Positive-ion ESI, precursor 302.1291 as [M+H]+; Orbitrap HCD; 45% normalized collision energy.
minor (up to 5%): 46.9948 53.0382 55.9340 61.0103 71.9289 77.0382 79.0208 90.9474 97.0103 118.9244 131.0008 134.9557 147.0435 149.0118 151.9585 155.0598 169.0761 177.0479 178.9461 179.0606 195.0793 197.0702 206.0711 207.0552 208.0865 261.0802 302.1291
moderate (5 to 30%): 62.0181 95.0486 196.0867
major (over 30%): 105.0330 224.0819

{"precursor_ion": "C19H16N3O+", "formula": "C19H15N3O", "groups": "ketone, nitrile, benzene ring", "smiles": "Cc1c(C#N)c(N)c(C(=O)c2ccccc2)n1-c1ccccc1"}
